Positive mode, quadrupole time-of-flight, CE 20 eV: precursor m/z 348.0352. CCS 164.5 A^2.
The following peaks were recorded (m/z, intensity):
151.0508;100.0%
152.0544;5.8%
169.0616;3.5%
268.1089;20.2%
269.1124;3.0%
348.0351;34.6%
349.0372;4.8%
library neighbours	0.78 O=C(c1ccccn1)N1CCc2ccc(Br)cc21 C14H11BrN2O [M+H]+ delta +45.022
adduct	[M+H]+
formula	C15H14BrN3O2
precursor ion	C15H15BrN3O2+
neutral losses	BrH (hydrogen bromide) to 268.1089
smiles	Cc1n[nH]c(=O)c(C(=O)N2CCc3ccc(Br)cc32)c1C
